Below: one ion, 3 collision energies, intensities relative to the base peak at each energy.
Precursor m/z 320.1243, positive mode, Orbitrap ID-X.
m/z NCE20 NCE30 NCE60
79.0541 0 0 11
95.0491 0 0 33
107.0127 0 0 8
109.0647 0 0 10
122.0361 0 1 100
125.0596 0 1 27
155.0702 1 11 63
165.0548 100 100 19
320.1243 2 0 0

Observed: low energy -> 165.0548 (C9H9O3+) base peak; high energy -> 122.0361 (C7H6O2+) base peak.
How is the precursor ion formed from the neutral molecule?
[M+H]+
What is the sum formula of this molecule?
C15H17N3O5
Can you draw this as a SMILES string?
COc1cc(OC)cc(C(=O)N2CCC3(C2)NC(=O)NC3=O)c1
